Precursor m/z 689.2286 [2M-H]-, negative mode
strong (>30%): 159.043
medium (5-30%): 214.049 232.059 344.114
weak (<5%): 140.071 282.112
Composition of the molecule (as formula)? C16H18F3NO4. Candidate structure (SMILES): c1(CN(CC(=O)O)C(=O)C2CCCOC2)ccc(C(F)(F)F)cc1. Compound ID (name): 2-[1-(oxan-3-yl)-N-{[4-(trifluoromethyl)phenyl]methyl}formamido]acetic acid. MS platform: Bruker timsTOF Pro 2. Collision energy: 60 eV. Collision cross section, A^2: 256.2.
